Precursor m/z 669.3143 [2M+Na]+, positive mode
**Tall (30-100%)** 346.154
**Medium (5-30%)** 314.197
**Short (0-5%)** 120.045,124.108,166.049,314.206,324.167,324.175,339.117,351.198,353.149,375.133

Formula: C19H21N3O2
Smiles: CCN(C(=O)c1ccc(C)nc1)C1CCN(c2ccccc2)C1=O
Name: N-ethyl-6-methyl-N-(2-oxo-1-phenylpyrrolidin-3-yl)pyridine-3-carboxamide
Instrument: Bruker timsTOF Pro 2
Collision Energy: 20/40/60 eV combined
Ccs: 252.2
